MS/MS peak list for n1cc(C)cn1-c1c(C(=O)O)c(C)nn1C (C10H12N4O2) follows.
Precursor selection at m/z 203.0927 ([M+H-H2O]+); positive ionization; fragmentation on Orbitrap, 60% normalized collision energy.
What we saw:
42.0337		93
53.0384		23
66.0335		28 <C4H4N+>
69.0443		26 <C3H5N2+>
80.0127		43
80.0491		34 <C5H6N+>
81.0205		100
91.0538		19
105.0443		21 <C6H5N2+>
107.0600		18 <C6H7N2+>
131.0600		23
132.0552		24
